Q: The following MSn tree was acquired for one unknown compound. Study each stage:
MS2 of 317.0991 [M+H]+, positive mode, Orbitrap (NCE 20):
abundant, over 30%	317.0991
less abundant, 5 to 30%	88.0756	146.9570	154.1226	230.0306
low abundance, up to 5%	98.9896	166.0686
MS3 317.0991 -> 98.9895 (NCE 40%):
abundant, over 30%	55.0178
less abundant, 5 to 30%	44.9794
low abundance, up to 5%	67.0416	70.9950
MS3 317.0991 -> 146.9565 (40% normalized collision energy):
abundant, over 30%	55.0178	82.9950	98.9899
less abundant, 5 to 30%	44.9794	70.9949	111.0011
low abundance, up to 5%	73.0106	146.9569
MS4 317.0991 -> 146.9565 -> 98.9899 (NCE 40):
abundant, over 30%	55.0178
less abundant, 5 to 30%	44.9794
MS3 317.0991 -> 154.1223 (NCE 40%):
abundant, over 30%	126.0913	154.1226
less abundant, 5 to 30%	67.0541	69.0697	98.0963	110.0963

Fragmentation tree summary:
C13H21N2O3S2+ -(C9H18N2O)-> C4H3O2S2+ -(OS)-> C4H3OS+
C13H21N2O3S2+ -(C4H5NO2S2)-> C9H16NO+
FORMULA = C13H20N2O3S2
SMILES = O1CCN(C2(CNS(=O)(=O)c3cccs3)CCC2)CC1
